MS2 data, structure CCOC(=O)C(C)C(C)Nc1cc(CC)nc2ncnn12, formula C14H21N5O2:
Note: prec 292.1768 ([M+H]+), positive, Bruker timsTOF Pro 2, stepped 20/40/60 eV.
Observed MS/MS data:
292.178 100
164.094 46
190.073 24
123.067 23
190.109 13
149.070 8
122.072 8
264.146 5
Ion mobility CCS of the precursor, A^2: 172.8
